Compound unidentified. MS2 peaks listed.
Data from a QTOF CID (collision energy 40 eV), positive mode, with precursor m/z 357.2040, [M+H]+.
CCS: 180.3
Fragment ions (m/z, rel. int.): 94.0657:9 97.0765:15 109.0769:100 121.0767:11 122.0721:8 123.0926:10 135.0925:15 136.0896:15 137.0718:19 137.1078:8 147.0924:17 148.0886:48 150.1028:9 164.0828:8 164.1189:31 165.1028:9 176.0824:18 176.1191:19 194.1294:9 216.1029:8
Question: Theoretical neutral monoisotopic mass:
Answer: 356.1961
Question: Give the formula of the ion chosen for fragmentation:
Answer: C18H25N6O2+
Question: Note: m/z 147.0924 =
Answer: C9H11N2+
Question: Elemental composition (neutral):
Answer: C18H24N6O2
Question: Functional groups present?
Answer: secondary amine, pyrazole
Question: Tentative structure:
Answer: Cc1c(-c2cc(CNC3CCOC3c3cnn(C)c3C)on2)cnn1C
